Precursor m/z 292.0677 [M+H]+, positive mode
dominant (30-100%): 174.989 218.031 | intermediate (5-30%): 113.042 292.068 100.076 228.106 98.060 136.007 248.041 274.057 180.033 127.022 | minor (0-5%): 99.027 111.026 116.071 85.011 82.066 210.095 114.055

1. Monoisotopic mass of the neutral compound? 291.0599
2. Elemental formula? C11H17NO4S2
3. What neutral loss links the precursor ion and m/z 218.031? C3H6O2
4. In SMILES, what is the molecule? CCc1ccc(S(=O)(=O)N2CCOC(CO)C2)s1
5. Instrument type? Bruker timsTOF Pro 2
6. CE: 20 eV
7. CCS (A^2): 159.2
